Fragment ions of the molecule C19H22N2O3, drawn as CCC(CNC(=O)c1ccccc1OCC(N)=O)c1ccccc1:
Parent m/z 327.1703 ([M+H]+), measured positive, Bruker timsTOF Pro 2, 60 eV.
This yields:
# +++ [30-100%]
121.0289 [C7H5O2+]
# ++ [5-30%]
93.0338 [C6H5O+]; 91.0544 [C7H7+]; 65.0387 [C5H5+]
